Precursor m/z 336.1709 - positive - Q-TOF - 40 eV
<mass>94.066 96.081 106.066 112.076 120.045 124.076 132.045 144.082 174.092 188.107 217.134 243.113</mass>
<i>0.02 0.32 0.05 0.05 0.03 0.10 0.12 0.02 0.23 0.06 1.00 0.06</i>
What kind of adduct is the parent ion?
[M+H]+
Candidate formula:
C20H21N3O2
2D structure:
O=C(Nc1ccccc1)C1CCN(Cc2nc3ccccc3o2)CC1
